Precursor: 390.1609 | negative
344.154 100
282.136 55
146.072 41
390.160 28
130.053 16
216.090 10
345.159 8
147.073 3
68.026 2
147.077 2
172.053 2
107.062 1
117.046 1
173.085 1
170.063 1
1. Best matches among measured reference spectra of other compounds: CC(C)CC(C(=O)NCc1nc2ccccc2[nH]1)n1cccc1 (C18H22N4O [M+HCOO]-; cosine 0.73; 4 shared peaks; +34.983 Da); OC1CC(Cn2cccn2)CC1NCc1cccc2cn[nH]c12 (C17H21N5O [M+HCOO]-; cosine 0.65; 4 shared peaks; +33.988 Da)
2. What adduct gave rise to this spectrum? [M+HCOO]-
3. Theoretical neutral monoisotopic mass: 345.1623
4. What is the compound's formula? C17H23N5OS
5. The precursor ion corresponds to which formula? C18H24N5O3S-
6. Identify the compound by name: 3-[3-(ethylsulfanyl)cyclopentyl]-1-{[3-(1H-1,2,4-triazol-1-yl)phenyl]methyl}urea
7. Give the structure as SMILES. n1cnn(-c2cccc(CNC(=O)NC3CCC(SCC)C3)c2)c1
8. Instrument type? Bruker timsTOF Pro 2
9. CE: 20/40/60 eV combined
10. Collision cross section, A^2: 194.2
